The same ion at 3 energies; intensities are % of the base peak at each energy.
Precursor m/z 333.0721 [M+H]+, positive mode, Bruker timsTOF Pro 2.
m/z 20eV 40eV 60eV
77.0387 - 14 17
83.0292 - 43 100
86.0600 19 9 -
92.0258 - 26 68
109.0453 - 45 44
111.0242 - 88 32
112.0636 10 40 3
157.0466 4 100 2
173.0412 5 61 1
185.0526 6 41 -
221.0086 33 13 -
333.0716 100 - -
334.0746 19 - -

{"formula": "C13H14F2N2O4S", "name": "4-(2,2-difluoroethoxy)-N-(3,4-dimethyl-1,2-oxazol-5-yl)benzene-1-sulfonamide", "smiles": "Cc1noc(NS(=O)(=O)c2ccc(OCC(F)F)cc2)c1C"}
